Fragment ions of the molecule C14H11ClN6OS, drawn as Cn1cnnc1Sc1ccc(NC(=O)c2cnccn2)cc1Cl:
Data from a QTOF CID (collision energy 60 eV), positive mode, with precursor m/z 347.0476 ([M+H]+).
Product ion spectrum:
[
m/z 79.0295 I 100
m/z 183.9624 I 75
m/z 148.9935 I 67
m/z 231.0333 I 23
m/z 267.0112 I 20
m/z 114.0125 I 15
m/z 139.9905 I 11
m/z 204.0286 I 8
m/z 232.0313 I 7
m/z 177.0136 I 7
m/z 120.9989 I 6
m/z 152.9990 I 5
m/z 115.0208 I 5
m/z 155.9669 I 5
]
